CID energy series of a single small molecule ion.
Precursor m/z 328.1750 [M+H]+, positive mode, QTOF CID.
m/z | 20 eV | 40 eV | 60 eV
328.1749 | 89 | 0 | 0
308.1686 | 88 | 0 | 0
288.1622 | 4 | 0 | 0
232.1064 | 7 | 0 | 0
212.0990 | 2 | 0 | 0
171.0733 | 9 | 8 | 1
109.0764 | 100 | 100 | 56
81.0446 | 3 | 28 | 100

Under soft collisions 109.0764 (C6H9N2+) leads; under hard collisions 81.0446 (C4H5N2+) leads.
Candidate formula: C15H20F3N5. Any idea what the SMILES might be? CCn1cc(CNCC2CCc3nc(C(F)(F)F)cn3C2)cn1.
